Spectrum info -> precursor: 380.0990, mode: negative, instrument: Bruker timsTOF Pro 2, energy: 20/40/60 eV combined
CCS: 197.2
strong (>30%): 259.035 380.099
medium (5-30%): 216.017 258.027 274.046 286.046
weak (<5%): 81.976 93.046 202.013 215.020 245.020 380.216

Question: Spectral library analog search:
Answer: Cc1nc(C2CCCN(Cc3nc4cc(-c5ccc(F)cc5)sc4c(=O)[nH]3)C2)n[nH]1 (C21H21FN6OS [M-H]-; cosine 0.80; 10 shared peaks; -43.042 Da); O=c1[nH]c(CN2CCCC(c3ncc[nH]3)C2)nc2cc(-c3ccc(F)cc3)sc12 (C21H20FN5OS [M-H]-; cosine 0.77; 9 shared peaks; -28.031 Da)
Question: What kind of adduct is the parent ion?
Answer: [M-H]-
Question: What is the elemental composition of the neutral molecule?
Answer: C19H16FN5OS
Question: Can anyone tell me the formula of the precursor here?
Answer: C19H15FN5OS-
Question: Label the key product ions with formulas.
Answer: 286.046 C14H9FN3OS-; 274.046 C13H9FN3OS-; 259.035 C13H8FN2OS-; 216.017 C11H5FN2S-; 93.046 C5H5N2-
Question: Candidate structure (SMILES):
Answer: O=c1[nH]c(CN2CCc3cn[nH]c3C2)nc2cc(-c3ccc(F)cc3)sc12
Question: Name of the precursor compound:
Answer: 6-(4-fluorophenyl)-2-({1H,4H,5H,6H,7H-pyrazolo[3,4-c]pyridin-6-yl}methyl)-3H,4H-thieno[3,2-d]pyrimidin-4-one
